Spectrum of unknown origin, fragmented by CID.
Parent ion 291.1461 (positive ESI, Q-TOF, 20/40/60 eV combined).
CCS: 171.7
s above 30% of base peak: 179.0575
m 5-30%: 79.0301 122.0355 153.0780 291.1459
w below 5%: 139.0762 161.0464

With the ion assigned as [M+H]+, the free molecule has mass 291.1461 - 1.0073 = 290.1388.
Searched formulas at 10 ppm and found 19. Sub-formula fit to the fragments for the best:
C11H19FN4O4 -0.7 ppm, 100%
C12H23N2O4P -2.5 ppm, 100%
C14H18N4O3 +3.2 ppm, 100%
Fragment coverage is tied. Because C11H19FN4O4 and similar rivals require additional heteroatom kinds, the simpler C14H18N4O3 is chosen (+3.2 ppm; RDBE 8).
Product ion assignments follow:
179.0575 C7H7N4O2+, loss of C7H12O
153.0780 C6H9N4O+, loss of C8H10O2
122.0355 C5H4N3O+, loss of C9H15NO2
79.0301 C4H3N2+, loss of C10H16N2O3
These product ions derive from CNC(=O)c1ccc(NC(=O)C2CCOC2C2CC2)nn1, molecular formula C14H18N4O3.
